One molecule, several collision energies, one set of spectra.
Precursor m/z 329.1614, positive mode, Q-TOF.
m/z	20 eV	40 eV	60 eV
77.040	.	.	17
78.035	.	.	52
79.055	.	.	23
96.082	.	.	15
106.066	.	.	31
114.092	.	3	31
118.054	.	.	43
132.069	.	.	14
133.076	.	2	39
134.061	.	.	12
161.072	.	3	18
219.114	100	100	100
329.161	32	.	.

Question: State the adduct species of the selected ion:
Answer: [M+H]+
Question: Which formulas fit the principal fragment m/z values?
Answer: 219.114 C12H15N2O2+; 161.072 C9H9N2O+; 134.061 C8H8NO+; 133.076 C8H9N2+; 132.069 C8H8N2+; 118.054 C7H6N2+; 114.092 C6H12NO+; 96.082 C6H10N+
Question: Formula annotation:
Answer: C17H20N4O3
Question: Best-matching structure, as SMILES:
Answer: N1(c2ccc(C(=O)Nc3ncccc3O)cn2)CC(C)OC(C)C1
Question: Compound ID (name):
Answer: 6-(2,6-dimethylmorpholin-4-yl)-N-(3-hydroxypyridin-2-yl)pyridine-3-carboxamide
